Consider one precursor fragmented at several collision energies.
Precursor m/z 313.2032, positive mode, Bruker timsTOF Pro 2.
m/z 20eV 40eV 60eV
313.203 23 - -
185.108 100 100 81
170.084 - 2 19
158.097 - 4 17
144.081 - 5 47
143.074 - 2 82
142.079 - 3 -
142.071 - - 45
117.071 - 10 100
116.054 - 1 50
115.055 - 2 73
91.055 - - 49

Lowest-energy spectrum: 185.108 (C12H13N2+) on top. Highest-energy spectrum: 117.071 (C9H9+) on top.
ADDUCT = [M+H]+
FORMULA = C18H24N4O
SMILES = c1c(C)nn(-c2ccc(CN3CCC(CC(N)=O)C3)cc2)c1C
NAME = 2-(1-{[4-(3,5-dimethyl-1H-pyrazol-1-yl)phenyl]methyl}pyrrolidin-3-yl)acetamide
